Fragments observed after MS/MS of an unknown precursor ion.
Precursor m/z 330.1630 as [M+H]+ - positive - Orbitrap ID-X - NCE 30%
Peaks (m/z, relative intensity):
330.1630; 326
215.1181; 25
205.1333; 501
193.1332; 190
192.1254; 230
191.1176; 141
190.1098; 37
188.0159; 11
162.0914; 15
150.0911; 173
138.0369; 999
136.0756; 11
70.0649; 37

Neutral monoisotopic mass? 329.1562
Which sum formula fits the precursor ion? C18H24N3OS+
Peak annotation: 205.1333 C12H17N2O+; 193.1332 C11H17N2O+; 192.1254 C11H16N2O+; 191.1176 C11H15N2O+; 190.1098 C11H14N2O+; 150.0911 C9H12NO+; 138.0369 C7H8NS+; 70.0649 C4H8N+
Which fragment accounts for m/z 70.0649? C4H8N+
Which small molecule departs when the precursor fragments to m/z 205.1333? C6H7NS
Formula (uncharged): C18H23N3OS
How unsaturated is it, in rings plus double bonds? 9
Detected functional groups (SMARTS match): methoxy; tertiary amine; aniline nitrogen; benzene ring; piperazine; thiazole
Output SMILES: COc1ccccc1N1CCN(Cc2nc3c(s2)CCC3)CC1
